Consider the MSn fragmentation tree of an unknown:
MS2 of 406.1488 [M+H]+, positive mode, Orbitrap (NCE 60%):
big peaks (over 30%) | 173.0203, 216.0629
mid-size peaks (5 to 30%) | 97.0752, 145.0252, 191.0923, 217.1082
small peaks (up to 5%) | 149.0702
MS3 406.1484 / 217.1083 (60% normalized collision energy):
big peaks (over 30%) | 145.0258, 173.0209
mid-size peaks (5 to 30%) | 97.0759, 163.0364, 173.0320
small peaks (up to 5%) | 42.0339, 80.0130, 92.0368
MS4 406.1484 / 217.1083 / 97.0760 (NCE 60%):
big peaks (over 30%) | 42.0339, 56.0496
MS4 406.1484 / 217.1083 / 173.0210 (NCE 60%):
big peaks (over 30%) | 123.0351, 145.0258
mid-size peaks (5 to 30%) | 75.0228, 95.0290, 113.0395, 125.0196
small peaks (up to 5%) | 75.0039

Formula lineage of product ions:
C19H19F3N5O2+, minus C8H6F3NO gives C11H13N4O+, minus C6H4N2O gives C5H9N2+
Which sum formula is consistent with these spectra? C19H18F3N5O2. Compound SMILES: Cc1cc(C)n(-c2ccc(=O)n(CCNC(=O)c3cccc(C(F)(F)F)c3)n2)n1.
